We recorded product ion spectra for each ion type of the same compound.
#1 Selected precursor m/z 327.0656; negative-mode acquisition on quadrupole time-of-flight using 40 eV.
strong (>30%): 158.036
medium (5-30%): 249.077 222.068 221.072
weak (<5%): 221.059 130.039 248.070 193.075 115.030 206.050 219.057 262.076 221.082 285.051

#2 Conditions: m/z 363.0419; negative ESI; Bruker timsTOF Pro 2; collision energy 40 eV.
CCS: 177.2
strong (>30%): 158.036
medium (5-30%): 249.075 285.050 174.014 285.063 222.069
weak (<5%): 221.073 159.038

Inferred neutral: 328.0729 from 327.0656 as [M-H]-; 328.0725 from 363.0419 as [M+Cl]-
1. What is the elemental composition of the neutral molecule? C16H13ClN4O2
2. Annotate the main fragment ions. from the [M+Cl]- precursor, 158.036 C8H4N3O-
3. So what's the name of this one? 2-chloro-5-acetamido-N-(2H-indazol-6-yl)benzamide
4. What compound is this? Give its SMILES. CC(=O)Nc1ccc(Cl)c(C(=O)Nc2ccc3c[nH]nc3c2)c1
